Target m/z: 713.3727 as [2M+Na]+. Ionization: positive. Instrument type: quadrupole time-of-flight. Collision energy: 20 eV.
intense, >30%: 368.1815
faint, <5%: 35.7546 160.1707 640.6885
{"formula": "C16H23N7O2", "precursor_ion": "C32H46N14NaO4+", "fragments": "368.1815 C16H23N7NaO2+", "smiles": "Cc1n[nH]cc1CNC(=O)NC1CCCN(c2nccn(C)c2=O)C1"}
